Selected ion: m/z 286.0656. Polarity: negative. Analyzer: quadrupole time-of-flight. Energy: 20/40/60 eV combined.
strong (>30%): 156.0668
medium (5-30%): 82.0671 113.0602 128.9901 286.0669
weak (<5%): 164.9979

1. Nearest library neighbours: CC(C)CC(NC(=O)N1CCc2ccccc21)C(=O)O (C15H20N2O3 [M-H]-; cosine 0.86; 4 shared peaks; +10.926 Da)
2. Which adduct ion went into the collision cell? [M-H]-
3. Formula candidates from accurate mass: C13H15ClFNO3 (+1.5 ppm), C6H12ClF2N7O2 (+6.9 ppm), C7H18N3O5PS (+8.4 ppm), C10H13N3O7 (-8.6 ppm); 39 CHNOPSFCl formulas within 10 ppm
4. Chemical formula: C13H15ClFNO3
5. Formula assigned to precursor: C13H14ClFNO3-
6. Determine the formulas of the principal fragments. 156.0668 C7H10NO3-, 113.0602 C6H9O2-, 82.0671 C5H8N-
7. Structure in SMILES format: CC(C)CC(NC(=O)c1c(F)cccc1Cl)C(=O)O
